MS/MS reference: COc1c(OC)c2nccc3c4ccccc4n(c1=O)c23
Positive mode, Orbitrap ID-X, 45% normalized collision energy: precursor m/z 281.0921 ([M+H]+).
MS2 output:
|| m/z || RA || Annotation ||
|| 192.068 || 26 || C13H8N2+ ||
|| 213.066 || 17 ||  ||
|| 220.063 || 38 || C14H8N2O+ ||
|| 237.066 || 100 || C14H9N2O2+ ||
|| 251.045 || 49 || C14H7N2O3+ ||
|| 265.061 || 51 || C15H9N2O3+ ||
|| 266.069 || 24 || C15H10N2O3+ ||
|| 281.092 || 10 || C16H13N2O3+ ||
